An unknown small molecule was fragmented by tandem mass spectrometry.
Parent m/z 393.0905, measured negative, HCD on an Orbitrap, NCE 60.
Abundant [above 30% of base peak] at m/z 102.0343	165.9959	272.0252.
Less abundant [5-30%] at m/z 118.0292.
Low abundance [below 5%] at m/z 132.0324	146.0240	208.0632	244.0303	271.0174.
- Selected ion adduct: [M-H]-
- Composition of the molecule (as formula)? C21H18N2O4S
- Inferred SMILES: COc1ccc(CN(C2=NS(=O)(=O)c3ccccc32)c2ccc(O)cc2)cc1
